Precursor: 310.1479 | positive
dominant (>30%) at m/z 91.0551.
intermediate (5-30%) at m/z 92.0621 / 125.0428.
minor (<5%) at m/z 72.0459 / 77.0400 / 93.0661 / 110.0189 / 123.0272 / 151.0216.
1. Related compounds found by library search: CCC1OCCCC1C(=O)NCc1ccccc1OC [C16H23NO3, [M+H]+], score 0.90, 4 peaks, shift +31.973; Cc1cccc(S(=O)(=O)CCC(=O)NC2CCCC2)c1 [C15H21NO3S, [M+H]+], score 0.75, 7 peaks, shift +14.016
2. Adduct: [M+H]+
3. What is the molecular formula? C16H23NO3S
4. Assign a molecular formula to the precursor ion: C16H24NO3S+
5. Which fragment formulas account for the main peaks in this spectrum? 125.0428 C7H9S+, 123.0272 C7H7S+, 91.0551 C7H7+
6. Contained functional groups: amide; sulfone; benzene ring
7. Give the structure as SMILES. O=S(=O)(CCC(=O)NC1CCCC1)c1ccc(C)cc1C
8. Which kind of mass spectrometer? Bruker timsTOF Pro 2
9. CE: 60 eV
10. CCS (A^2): 177.9
